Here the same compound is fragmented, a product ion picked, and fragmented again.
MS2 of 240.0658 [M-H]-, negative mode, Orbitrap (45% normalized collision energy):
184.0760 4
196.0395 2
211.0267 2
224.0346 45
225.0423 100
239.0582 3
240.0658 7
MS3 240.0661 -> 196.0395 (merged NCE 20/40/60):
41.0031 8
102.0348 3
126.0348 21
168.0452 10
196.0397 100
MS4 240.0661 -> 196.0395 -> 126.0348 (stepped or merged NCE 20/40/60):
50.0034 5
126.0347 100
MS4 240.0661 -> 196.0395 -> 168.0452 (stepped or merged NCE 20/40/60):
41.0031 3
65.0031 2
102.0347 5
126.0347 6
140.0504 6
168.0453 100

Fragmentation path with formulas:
C14H10NO3- -(C2H4O)-> C12H6NO2- -(C3H2O2)-> C9H4N-
C14H10NO3- -(C2H4O)-> C12H6NO2- -(CO)-> C11H6NO-
1. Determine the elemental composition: C14H11NO3
2. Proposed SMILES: CC1(C)C(=O)NC2=C1C(=O)C(=O)c1ccccc12
